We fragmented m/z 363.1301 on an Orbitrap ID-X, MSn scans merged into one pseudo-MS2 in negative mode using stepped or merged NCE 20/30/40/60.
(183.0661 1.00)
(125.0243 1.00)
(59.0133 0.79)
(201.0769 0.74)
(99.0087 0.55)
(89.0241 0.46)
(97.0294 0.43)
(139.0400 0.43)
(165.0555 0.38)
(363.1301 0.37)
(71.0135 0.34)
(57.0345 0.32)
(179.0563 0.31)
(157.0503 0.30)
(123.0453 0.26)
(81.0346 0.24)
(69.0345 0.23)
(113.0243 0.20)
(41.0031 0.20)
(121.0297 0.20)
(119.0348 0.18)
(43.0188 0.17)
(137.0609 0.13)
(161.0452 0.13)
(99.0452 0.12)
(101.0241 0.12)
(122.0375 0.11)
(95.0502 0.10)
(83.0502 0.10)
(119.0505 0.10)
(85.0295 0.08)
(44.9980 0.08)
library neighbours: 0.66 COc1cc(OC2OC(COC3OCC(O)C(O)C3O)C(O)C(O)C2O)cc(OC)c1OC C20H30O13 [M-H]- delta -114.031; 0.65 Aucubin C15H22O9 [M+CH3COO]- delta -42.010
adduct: [M-H]-
formula: C15H24O10
precursor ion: C15H23O10-
fragments: 201.0769 C9H13O5-, 183.0661 C9H11O4-, 125.0243 C6H5O3-, 99.0087 C4H3O3-, 59.0133 C2H3O2-
neutral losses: C6H10O5 (an anhydrohexose) to 201.0769; C6H12O6 (a hexose) to 183.0661
diagnostic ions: 59.0133 = acetate or sugar cross-ring ion
rdbe: 4
class: Lipids and lipid-like molecules > Prenol lipids > Terpene glycosides
np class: Terpenoids; Monoterpenoids
smiles: CC1(O)CC(O)C2(O)C=COC(OC3OC(CO)C(O)C(O)C3O)C12
name: Harpagide
reported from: Scrophularia ningpoensis, Harpagophytum procumbens, Ajuga reptans and 71 more
